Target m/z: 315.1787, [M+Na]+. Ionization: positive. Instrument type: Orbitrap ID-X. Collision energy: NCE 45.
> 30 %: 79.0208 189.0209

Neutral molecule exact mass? 292.1899
Write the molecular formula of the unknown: C15H24N4O2
SMILES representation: CC(Cn1cc(C2CC2)nn1)NC(=O)C1(C)CCCOC1
